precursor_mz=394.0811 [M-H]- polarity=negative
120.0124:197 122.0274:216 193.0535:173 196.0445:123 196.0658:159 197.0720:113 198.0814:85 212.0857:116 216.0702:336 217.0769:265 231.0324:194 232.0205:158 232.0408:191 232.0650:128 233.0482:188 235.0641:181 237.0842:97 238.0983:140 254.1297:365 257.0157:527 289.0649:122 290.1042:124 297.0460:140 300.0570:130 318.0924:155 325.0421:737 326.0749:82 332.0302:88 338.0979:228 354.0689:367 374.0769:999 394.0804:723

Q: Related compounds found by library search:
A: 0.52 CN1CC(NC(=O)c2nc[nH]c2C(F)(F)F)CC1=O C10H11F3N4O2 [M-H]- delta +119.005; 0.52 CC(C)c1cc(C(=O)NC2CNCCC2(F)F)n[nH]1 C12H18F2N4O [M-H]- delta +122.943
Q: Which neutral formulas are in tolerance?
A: C15H20ClF2N3O3S (+0.5 ppm), C9H21ClF2N7O2PS (+3.1 ppm), C11H23Cl2N3O8 (+5.5 ppm); 174 CHNOPSFCl formulas within 10 ppm
Q: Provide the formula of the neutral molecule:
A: C15H20ClF2N3O3S
Q: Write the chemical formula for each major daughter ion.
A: 374.0769 C15H18ClFN3O3S-; 354.0689 C15H17ClN3O3S-; 338.0979 C15H17FN3O3S-; 325.0421 C14H14ClN2O3S-; 257.0157 C10H10ClN2O2S-
Q: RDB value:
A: 6
Q: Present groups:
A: amide; secondary amine; sulfonamide; benzene ring; piperazine; aryl chloride
Q: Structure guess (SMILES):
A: CC(C)NS(=O)(=O)c1ccc(Cl)c(C(=O)N2CCNCC2C(F)F)c1
Q: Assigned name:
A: 4-chloro-3-[2-(difluoromethyl)piperazine-1-carbonyl]-N-(propan-2-yl)benzene-1-sulfonamide
Q: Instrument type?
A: Bruker timsTOF Pro 2
Q: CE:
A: 40 eV
Q: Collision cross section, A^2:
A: 186.0
